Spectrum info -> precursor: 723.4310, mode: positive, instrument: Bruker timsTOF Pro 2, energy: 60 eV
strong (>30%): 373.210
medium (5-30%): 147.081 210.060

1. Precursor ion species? [2M+Na]+
2. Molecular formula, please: C19H30N2O4
3. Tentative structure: CC1CN(C(=O)C2CCCN(C(=O)C3CC3)C2)CC2(CCCOC2)O1
